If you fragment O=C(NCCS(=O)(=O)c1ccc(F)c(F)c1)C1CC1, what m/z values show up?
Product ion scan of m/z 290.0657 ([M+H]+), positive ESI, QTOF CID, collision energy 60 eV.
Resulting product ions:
strong (>30%): 69.0337 [C4H5O+] 113.0203 [C6H3F2+]
weak (<5%): 112.0761 [C6H10NO+] 131.0324 [C6H8FS+] 141.0264 196.0298
